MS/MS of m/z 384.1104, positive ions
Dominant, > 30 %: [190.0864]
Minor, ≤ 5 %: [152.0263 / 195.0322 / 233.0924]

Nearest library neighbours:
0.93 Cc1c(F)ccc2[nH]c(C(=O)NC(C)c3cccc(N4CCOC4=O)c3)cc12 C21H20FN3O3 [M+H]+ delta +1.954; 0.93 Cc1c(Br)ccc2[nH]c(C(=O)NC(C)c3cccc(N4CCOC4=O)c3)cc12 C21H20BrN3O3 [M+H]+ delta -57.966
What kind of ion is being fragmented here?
[M+H]+
Neutral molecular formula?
C20H18ClN3O3
Identify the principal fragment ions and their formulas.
195.0322 C9H8ClN2O+, 190.0864 C11H12NO2+, 152.0263 C8H7ClN+
Output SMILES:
c1(C(=O)NC(C)c2cccc(N3CCOC3=O)c2)cc2cc(Cl)ccc2[nH]1
Instrument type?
Orbitrap ID-X
Which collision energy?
NCE 15%
